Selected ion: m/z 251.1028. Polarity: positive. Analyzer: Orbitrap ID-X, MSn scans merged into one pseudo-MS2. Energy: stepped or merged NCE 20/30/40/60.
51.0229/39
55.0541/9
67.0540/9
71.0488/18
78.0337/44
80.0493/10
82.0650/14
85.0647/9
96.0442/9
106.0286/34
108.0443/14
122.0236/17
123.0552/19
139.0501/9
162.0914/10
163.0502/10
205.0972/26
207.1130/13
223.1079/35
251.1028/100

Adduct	[M+H]+
Formula	C12H14N2O4
Fragments	223.1079 C11H15N2O3+, 205.0972 C11H13N2O2+, 106.0286 C6H4NO+, 78.0337 C5H4N+, 51.0229 C4H3+
Neutral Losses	CO (carbon monoxide) to 223.1079, CH2O2 (formic acid (or H2O + CO)) to 205.0972
Smiles	O=C(NCC1CCCO1)c1ccnc(C(=O)O)c1
